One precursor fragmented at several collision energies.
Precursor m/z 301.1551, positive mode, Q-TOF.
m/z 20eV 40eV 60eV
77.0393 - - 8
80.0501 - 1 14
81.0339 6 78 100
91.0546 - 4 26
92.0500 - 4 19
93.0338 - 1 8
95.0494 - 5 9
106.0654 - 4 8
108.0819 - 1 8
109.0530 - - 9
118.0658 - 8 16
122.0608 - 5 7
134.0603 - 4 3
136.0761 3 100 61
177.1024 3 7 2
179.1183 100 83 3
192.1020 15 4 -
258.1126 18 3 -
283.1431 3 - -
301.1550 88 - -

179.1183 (C10H15N2O+) is most intense at low collision energy but is overtaken by 81.0339 (C5H5O+) at high collision energy.
1. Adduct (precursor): [M+H]+
2. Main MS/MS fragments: 258.1126 C15H16NO3+, 192.1020 C11H14NO2+, 179.1183 C10H15N2O+, 136.0761 C8H10NO+, 118.0658 C8H8N+, 92.0500 C6H6N+, 81.0339 C5H5O+, 80.0501 C5H6N+
3. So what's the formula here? C17H20N2O3
4. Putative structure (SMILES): c1(N2CCN(C(=O)CCc3ccco3)CC2)ccccc1O
5. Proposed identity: 3-(furan-2-yl)-1-[4-(2-hydroxyphenyl)piperazin-1-yl]propan-1-one
